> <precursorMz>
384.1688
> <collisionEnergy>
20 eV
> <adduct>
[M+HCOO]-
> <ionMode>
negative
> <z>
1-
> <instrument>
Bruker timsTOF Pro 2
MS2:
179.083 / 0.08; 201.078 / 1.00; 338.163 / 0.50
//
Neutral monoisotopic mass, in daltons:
339.1695
Which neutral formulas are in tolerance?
C18H21N5O2 (+3.2 ppm), C15H25N5O2S (-6.8 ppm), C15H27F2NO3S (+7.7 ppm), C12H26ClN5O4 (+9.6 ppm); 31 CHNOPSFCl formulas within 10 ppm
Which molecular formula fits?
C18H21N5O2
Structure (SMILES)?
C1(=O)CC2(NC(=O)Nc3cnn(-c4ccccc4)c3)CCCCC2N1
